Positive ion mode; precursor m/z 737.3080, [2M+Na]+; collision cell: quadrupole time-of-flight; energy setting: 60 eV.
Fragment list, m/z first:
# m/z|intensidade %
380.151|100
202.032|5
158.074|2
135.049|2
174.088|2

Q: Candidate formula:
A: C18H20FN5O2
Q: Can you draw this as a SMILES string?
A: O=C(CNC(=O)c1ccc(F)cc1)NC1CCCN(c2ncccn2)C1
